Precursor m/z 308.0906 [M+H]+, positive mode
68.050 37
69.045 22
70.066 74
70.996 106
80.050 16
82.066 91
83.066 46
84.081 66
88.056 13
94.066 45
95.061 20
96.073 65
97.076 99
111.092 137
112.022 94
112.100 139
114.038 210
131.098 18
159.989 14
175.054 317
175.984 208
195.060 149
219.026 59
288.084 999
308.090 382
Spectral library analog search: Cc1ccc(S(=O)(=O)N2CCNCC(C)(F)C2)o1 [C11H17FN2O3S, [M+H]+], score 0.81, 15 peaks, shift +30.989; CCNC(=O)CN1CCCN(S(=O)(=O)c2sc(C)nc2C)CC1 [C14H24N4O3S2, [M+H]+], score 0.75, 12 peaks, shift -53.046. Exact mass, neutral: 307.0824. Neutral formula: C11H18FN3O2S2. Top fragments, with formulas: 288.084 C11H18N3O2S2+, 175.054 C6H11N2O2S+, 114.038 C5H8NS+. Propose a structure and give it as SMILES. Cc1nc(C)c(S(=O)(=O)N2CCNCC(C)(F)C2)s1. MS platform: Bruker timsTOF Pro 2. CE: 20/40/60 eV combined. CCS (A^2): 165.9.
